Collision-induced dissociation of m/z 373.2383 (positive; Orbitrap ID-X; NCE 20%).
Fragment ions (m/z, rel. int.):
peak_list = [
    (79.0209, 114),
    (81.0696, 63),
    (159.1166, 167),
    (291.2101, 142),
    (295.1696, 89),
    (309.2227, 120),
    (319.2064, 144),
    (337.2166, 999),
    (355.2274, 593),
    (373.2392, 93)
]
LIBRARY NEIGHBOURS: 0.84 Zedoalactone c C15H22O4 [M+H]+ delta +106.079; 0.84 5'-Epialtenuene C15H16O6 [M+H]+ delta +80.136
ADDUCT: [M+H]+
CANDIDATE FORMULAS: C15H34ClFN4O3 (+1.8 ppm), C23H32O4 (+2.6 ppm), C17H34F2O6 (-3.6 ppm), C21H29FN4O (-4.1 ppm); 19 CHNOPSFCl formulas within 5 ppm
FORMULA: C23H32O4
FRAGMENTS: 355.2274 C23H31O3+; 337.2166 C23H29O2+; 319.2064 C23H27O+; 309.2227 C22H29O+; 295.1696 C20H23O2+; 291.2101 C22H27+; 159.1166 C12H15+; 81.0696 C6H9+
CLASS: Lipids and lipid-like molecules > Steroids and steroid derivatives > Steroid lactones
NP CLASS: Terpenoids / Steroids
SMILES: CC12CCC(O)CC1=CCC1C2CCC2(C)C(C3=CC(=O)OC3)CCC12O
NAME: Xysmalogenin
REPORTED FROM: Periploca sepium, Gomphocarpus sinaicus, Asclepias syriaca and 1 more
